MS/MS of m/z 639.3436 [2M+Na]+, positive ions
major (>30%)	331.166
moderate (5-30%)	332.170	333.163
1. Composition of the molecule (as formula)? C13H28N2O4S
2. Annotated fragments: 331.166 C13H28N2NaO4S+
3. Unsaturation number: 1
4. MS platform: Bruker timsTOF Pro 2
5. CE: 40 eV
6. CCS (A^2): 249.5
